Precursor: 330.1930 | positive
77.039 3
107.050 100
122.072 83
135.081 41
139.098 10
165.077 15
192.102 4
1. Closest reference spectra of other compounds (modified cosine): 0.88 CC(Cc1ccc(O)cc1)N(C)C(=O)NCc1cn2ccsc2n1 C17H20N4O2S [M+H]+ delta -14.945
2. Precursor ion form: [M+H]+
3. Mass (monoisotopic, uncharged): 329.1852
4. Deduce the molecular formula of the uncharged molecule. C17H23N5O2
5. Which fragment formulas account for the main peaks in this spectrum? 192.102 C11H14NO2+; 165.077 C7H9N4O+; 139.098 C6H11N4+; 135.081 C9H11O+; 122.072 C6H8N3+; 107.050 C7H7O+
6. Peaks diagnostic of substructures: 107.050 = hydroxybenzyl; 77.039 = phenyl
7. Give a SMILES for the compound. CC(Cc1ccc(O)cc1)N(C)C(=O)NC1CCCn2ncnc21
8. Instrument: Bruker timsTOF Pro 2
9. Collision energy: 40 eV
10. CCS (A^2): 172.7
